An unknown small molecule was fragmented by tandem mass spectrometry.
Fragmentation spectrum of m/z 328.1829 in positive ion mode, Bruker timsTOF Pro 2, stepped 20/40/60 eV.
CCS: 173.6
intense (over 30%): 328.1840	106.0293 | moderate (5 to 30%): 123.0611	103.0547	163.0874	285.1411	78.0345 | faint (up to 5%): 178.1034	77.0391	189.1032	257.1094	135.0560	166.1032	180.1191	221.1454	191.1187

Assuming [M+H]+, subtracting the adduct gives 328.1829 - 1.0073 = 327.1756 Da for the neutral.
Against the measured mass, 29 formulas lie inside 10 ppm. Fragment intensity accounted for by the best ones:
C16H23F2N3O2 -0.6 ppm, 89%
C17H27FNO2P -2.2 ppm, 72%
C19H22FN3O +2.9 ppm, 100%
C16H26FN3OS -7.5 ppm, 89%
C19H22FN3O explains the most fragment signal, so it is taken as the formula (+2.9 ppm, 10 rings plus double bonds).
Main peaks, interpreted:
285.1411 C17H18FN2O+, loss of C2H5N
189.1032 C11H13N2O+, loss of C8H10FN
178.1034 C11H13FN+, loss of C8H10N2O
163.0874 C9H11N2O+, loss of C10H12FN
123.0611 C8H8F+, loss of C11H15N3O
106.0293 C6H4NO+, loss of C13H19FN2
103.0547 C8H7+, loss of C11H16FN3O
77.0391 C6H5+, loss of C13H18FN3O; phenyl
Output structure O=C(c1ccncc1)N1CCCN(CCc2ccccc2F)CC1, formula C19H22FN3O.
